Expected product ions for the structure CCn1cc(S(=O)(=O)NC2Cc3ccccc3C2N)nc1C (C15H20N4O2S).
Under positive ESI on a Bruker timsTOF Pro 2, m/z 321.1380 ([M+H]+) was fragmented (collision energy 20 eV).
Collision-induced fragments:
111.092; 6 / 130.066; 5 / 131.074; 96 / 141.049; 3 / 157.044; 7 / 158.051; 2 / 159.059; 37 / 175.054; 14 / 240.150; 8 / 304.112; 100 / 306.110; 9 / 321.139; 5
Ion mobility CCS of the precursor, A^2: 174.6
